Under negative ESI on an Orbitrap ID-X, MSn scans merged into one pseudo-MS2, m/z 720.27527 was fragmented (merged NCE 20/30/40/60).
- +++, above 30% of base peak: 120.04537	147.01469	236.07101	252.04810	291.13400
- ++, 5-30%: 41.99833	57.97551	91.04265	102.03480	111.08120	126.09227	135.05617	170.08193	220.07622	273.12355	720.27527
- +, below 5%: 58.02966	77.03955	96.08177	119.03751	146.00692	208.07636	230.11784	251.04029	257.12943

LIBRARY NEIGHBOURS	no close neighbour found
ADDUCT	[M-H]-
FORMULA	C41H43N3O7S
FRAGMENTS	291.13400 C15H19N2O4-; 252.04810 C15H10NOS-; 147.01469 C8H5NS-; 126.09227 C7H12NO-; 120.04537 C7H6NO-
DIAGNOSTIC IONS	41.99833 = cyanate
CLASS	Oxazoles
NAME	Tubacin
SMILES	O=C(CCCCCCC(=O)Nc1ccc(C2OC(CSc3nc(-c4ccccc4)c(-c4ccccc4)o3)CC(c3ccc(CO)cc3)O2)cc1)NO
